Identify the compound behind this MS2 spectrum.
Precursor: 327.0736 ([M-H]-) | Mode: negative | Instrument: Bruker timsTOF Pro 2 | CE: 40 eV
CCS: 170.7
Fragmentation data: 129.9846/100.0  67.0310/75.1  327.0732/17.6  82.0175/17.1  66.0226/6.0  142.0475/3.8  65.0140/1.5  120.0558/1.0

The [M-H]- assignment implies a neutral mass of 327.0736 + 1.0073 = 328.0809 Da.
Formula: C13H14F2N4O2S, +1.0 ppm, RDBE 8 (one of 83 candidates at 10 ppm).
Proposed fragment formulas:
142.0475 C7H6F2N-, loss of C6H7N3O2S
129.9846 C3H2N2O2S-, loss of C10H11F2N2
66.0226 C3H2N2-, loss of C10H11F2N2O2S
Verdict: O=S(=O)(NC1CCN(c2ccc(F)cc2F)C1)c1cn[nH]c1 (formula C13H14F2N4O2S).
